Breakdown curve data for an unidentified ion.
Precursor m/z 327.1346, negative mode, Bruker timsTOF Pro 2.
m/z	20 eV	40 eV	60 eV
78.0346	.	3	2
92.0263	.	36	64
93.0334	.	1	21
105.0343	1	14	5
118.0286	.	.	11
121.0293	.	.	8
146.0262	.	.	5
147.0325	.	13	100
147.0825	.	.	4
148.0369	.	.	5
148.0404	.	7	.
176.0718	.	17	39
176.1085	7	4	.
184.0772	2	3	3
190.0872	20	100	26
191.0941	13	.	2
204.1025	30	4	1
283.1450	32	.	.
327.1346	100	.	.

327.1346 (C18H19N2O4-) dominates at low energy and 147.0325 (C8H5NO2-) at high energy.
Question: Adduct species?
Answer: [M-H]-
Question: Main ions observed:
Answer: 283.1450 C17H19N2O2-; 204.1025 C12H14NO2-; 191.0941 C11H13NO2-; 190.0872 C11H12NO2-; 176.0718 C10H10NO2-; 147.0325 C8H5NO2-; 118.0286 C7H4NO-; 105.0343 C7H5O-
Question: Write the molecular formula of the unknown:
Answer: C18H20N2O4
Question: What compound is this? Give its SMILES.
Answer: c1cc(OCc2cccnc2)cc(C(=O)NC(C(=O)O)C(C)C)c1
